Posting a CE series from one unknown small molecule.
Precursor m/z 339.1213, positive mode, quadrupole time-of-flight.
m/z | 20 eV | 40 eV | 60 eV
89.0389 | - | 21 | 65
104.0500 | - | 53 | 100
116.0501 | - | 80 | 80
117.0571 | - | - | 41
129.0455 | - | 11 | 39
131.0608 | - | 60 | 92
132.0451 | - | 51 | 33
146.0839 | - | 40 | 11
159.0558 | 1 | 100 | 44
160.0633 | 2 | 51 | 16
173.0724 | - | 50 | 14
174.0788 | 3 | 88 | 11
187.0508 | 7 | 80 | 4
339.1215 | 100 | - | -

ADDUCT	[M+H]+
FORMULA	C16H14N6O3
SMILES	Cc1nc(Cc2noc(-c3cc(C4CC4)nc4onc(C)c34)n2)no1
